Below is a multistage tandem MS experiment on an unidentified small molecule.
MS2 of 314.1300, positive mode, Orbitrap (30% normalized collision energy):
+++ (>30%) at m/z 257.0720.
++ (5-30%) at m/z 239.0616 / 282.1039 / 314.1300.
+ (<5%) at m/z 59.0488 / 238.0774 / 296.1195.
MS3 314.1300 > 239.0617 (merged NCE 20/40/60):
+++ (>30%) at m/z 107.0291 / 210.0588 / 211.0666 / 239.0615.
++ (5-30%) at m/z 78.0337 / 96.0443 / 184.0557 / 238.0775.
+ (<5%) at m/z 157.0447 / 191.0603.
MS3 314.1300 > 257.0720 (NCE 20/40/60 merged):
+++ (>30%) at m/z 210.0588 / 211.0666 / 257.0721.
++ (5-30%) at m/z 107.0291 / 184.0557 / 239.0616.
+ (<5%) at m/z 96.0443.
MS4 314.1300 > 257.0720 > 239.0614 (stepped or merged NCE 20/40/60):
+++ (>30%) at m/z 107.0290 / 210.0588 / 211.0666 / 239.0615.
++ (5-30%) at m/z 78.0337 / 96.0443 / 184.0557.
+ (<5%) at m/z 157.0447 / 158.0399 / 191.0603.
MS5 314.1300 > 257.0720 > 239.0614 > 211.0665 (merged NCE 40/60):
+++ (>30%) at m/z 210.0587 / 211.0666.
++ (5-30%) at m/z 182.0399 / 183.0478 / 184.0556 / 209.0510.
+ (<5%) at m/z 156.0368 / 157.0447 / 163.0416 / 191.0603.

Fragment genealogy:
C17H17FN3O2+ -(C3H9NO)-> C14H8FN2O+
1. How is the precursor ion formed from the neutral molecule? [M+H]+
2. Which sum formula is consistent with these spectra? C17H16FN3O2
3. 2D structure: COCCNC(=O)c1nc2ccccn2c1-c1ccc(F)cc1
